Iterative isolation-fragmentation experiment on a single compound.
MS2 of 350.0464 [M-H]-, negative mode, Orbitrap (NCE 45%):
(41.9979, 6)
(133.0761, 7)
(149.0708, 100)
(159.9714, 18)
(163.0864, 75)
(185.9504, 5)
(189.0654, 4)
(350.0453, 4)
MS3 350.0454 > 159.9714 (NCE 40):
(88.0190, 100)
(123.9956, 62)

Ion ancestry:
C16H14Cl2N3O2- -(C10H10N2O2)-> C6H4Cl2N-
1. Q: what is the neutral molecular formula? C16H15Cl2N3O2
2. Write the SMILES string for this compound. O=C(Cn1cnc2c(c1=O)CCCC2)Nc1ccc(Cl)c(Cl)c1
